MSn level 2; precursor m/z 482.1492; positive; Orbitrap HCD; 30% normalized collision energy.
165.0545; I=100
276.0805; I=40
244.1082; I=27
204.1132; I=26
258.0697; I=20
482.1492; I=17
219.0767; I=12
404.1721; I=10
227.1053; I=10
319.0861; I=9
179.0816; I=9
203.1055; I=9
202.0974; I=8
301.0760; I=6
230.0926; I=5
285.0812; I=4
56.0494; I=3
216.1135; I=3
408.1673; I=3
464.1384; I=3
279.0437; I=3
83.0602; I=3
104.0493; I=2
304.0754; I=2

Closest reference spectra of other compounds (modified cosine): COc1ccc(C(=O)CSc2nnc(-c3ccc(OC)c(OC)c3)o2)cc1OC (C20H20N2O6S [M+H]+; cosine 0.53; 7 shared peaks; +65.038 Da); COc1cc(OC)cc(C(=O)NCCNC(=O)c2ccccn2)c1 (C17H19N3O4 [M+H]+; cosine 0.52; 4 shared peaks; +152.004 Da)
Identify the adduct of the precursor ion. [M+H]+
Mass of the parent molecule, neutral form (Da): 481.1420
Molecular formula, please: C23H23N5O5S
Assigned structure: COc1ccc(-c2nnc(SCC(=O)Nc3c(C)n(C)n(-c4ccccc4)c3=O)o2)cc1OC
